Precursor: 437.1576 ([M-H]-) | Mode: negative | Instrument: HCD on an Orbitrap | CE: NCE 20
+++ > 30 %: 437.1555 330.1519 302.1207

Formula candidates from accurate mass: C17H27FN2O10 (-0.2 ppm), C21H30N2O4S2 (+0.4 ppm), C13H30Cl2F2N8S (-2.4 ppm), C29H23FO3 (+4.0 ppm); 113 CHNOPSFCl formulas within 5 ppm
Top-ranked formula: C21H30N2O4S2
Main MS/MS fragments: 330.1519 C19H24NO2S-; 302.1207 C17H20NO2S-
Annotation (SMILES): c1cc(CCNS(C)(=O)=O)ccc1-c1ccc(C(C)CNS(=O)(=O)C(C)C)cc1
Structure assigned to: Mibampator
